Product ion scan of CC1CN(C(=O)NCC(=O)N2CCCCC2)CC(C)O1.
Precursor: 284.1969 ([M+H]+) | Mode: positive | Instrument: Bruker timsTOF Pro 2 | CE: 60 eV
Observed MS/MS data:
69.070 [69]
84.045 [226]
84.081 [426]
86.097 [1000]
98.097 [720]
101.036 [258]
112.077 [77]
142.088 [84]
